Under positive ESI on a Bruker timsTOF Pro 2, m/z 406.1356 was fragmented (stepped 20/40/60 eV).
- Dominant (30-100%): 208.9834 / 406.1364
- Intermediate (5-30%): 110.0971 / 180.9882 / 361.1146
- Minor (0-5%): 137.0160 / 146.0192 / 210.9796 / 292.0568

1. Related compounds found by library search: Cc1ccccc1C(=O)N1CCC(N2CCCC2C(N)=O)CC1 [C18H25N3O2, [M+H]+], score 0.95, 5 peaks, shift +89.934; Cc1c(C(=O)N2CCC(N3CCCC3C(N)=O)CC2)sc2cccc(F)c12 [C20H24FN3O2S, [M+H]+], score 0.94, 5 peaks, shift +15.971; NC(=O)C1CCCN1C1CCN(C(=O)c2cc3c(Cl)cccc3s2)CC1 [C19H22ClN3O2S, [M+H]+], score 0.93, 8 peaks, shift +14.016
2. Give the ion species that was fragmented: [M+H]+
3. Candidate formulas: C17H27NO6S2 (+0.8 ppm), C20H24ClN3O2S (+1.4 ppm), C11H28N5O5PS2 (+3.4 ppm), C15H26F3NO4S2 (+6.9 ppm), C12H25F2N5O4S2 (-8.1 ppm); 150 CHNOPSFCl formulas within 10 ppm
4. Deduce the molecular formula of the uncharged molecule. C20H24ClN3O2S
5. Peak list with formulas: 208.9834 C10H6ClOS+; 180.9882 C9H6ClS+; 110.0971 C7H12N+
6. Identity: 1-[1-(3-chloro-6-methyl-1-benzothiophene-2-carbonyl)piperidin-4-yl]pyrrolidine-2-carboxamide
7. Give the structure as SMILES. c1c(C)ccc2c(Cl)c(C(=O)N3CCC(N4CCCC4C(N)=O)CC3)sc12
